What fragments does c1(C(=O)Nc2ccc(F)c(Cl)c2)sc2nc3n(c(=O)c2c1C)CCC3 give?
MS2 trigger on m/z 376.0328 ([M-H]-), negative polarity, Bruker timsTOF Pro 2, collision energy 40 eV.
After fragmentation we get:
94.997, int 9 / 145.077, int 32 / 169.982, int 3 C7H2ClFNO- / 177.012, int 2 / 177.050, int 2 C9H9N2S- / 205.044, int 100 C10H9N2OS-
CCS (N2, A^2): 189.2
